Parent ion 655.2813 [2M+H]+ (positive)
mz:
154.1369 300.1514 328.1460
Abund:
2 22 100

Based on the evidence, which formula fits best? C13H21N5O3S
What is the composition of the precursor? C26H43N10O6S2+
Which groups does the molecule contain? lactam, secondary amine, sulfonamide, piperidine, piperazine, pyrazole
Proposed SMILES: Cn1nccc1S(=O)(=O)N1CCCC(N2CCNCC2=O)C1
Instrument: Bruker timsTOF Pro 2
Collision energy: 40 eV
Collision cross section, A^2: 241.5
